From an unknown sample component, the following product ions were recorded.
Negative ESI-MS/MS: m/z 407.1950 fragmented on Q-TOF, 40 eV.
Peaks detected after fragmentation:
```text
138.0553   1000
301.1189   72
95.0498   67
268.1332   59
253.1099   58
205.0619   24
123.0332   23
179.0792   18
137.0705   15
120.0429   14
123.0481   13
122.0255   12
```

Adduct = [M-H]-
Formula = C24H28N2O4
Smiles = Cc1cc(C(=O)NCC(NC(=O)c2cc(C)oc2C)C(C)c2ccccc2)c(C)o1
